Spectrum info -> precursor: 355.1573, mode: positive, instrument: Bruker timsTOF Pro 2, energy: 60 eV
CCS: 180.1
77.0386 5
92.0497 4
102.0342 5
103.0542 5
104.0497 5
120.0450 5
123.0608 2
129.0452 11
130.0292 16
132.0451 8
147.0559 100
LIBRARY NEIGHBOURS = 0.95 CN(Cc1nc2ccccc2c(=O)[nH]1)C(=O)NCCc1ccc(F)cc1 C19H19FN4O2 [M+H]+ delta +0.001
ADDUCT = [M+H]+
CANDIDATE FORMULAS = C12H24F5N2O2P (+1.3 ppm), C19H19FN4O2 (+2.3 ppm), C22H18N4O (+5.5 ppm), C21H22O5 (+9.3 ppm), C15H30O5S2 (-9.7 ppm); 69 CHNOPSFCl formulas within 10 ppm
FORMULA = C19H19FN4O2
GROUPS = urea; benzene ring; pyrimidine; aryl fluoride
SMILES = CN(Cc1nc2ccccc2c(=O)[nH]1)C(=O)NCCc1ccccc1F
NAME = 1-[2-(2-fluorophenyl)ethyl]-3-methyl-3-[(4-oxo-3,4-dihydroquinazolin-2-yl)methyl]urea
